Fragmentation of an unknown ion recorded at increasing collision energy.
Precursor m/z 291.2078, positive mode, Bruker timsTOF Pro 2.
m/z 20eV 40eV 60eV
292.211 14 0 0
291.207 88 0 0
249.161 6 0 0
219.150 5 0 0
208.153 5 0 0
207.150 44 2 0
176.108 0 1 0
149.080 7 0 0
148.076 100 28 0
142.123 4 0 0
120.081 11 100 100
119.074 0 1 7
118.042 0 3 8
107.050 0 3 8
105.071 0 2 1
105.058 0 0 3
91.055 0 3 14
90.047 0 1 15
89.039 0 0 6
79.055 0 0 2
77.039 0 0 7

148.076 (C9H10NO+) is most intense at low collision energy but is overtaken by 120.081 (C8H10N+) at high collision energy.
Precursor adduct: [M+H]+
Which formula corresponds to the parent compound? C17H26N2O2
Which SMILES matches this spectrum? CNC(=O)c1ccc(CN(C(C)C)C2CCOCC2)cc1
Structure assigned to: N-methyl-4-{[(oxan-4-yl)(propan-2-yl)amino]methyl}benzamide
